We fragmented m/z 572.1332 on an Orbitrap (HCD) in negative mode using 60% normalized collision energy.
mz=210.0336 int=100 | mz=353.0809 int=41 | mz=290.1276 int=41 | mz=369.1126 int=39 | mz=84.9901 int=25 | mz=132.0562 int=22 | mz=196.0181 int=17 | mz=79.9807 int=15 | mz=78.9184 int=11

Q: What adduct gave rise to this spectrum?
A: [M-H]-
Q: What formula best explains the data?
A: C25H22F3N7O4S
Q: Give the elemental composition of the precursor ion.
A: C25H21F3N7O4S-
Q: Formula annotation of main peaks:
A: 132.0562 C7H6N3-, 84.9901 CF3O-, 79.9807 H2NO2S-
Q: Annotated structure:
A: CN(c1ccc(NC(=O)Nc2ccc(OC(F)(F)F)cc2)cc1)c1ccnc(Nc2cccc(S(N)(=O)=O)c2)n1
